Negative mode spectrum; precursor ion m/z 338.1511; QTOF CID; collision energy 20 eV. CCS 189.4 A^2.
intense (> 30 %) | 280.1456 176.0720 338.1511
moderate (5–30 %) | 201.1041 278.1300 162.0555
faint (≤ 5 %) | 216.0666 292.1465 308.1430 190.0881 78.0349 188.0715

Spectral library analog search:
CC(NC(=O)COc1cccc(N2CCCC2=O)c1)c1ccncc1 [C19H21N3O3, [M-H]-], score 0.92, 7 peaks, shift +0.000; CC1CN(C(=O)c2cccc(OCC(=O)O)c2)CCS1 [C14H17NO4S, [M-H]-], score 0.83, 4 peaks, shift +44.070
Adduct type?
[M-H]-
Molecular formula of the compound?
C19H21N3O3
For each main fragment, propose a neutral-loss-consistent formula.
308.1430 C18H18N3O2-, 292.1465 C18H18N3O-, 280.1456 C17H18N3O-, 278.1300 C17H16N3O-, 216.0666 C12H10NO3-, 201.1041 C12H13N2O-, 176.0720 C10H10NO2-, 162.0555 C9H8NO2-
Losses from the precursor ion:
CH2O (formaldehyde) to 308.1430
Tentative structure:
O=C1CCCN1c1cccc(OCC(=O)NC(C)c2cccnc2)c1
